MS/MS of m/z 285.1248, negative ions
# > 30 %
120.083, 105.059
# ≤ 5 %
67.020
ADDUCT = [M-H]-
FORMULA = C16H18N2O3
SMILES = CCc1cccc(NC(=O)CCNC(=O)c2ccco2)c1
INSTRUMENT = Bruker timsTOF Pro 2
COLLISION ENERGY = 60 eV
CCS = 171.6
